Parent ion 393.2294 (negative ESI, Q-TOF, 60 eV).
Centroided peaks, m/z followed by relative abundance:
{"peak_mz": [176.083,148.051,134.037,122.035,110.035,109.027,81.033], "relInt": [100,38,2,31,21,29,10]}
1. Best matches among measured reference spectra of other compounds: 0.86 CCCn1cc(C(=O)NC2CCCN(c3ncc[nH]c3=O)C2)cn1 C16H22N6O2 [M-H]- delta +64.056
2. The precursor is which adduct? [M-H]-
3. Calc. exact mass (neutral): 394.2369
4. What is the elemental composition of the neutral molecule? C23H30N4O2
5. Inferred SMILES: Cc1cccc(C2(C(=O)NC3CCCN(c4ncc[nH]c4=O)C3)CCCCC2)c1
6. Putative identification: 1-(3-methylphenyl)-N-[1-(3-oxo-3,4-dihydropyrazin-2-yl)piperidin-3-yl]cyclohexane-1-carboxamide
